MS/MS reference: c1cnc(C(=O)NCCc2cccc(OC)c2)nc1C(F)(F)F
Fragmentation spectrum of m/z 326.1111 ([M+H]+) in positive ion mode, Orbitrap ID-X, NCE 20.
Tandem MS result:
mz:135.0802 int:1.00 "C9H11O+"
mz:326.1103 int:0.63 "C15H15F3N3O2+"
mz:192.0377 int:0.33 "C6H5F3N3O+"
mz:308.1006 int:0.14 "C15H13F3N3O+"
